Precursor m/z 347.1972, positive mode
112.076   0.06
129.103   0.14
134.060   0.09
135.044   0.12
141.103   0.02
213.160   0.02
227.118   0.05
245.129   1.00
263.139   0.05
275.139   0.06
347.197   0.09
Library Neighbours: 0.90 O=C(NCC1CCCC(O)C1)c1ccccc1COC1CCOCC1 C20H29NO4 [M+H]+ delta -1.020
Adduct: [M+H]+
Neutral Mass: 346.1893
Formula: C19H26N2O4
Fragments: 245.129 C14H17N2O2+; 135.044 C8H7O2+; 129.103 C6H13N2O+
Smiles: CC1NC(=O)CCC1NC(=O)c1ccccc1COC1CCOCC1
Instrument: Bruker timsTOF Pro 2
Collision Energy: 20 eV
Ccs: 178.2
